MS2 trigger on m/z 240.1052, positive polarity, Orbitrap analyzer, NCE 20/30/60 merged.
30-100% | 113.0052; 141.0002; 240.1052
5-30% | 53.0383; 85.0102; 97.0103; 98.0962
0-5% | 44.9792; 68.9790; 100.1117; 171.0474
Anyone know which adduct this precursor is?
[M+H]+
Formula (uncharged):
C12H17NO2S
Output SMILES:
CC1CCCN(Cc2ccc(C(=O)O)s2)C1
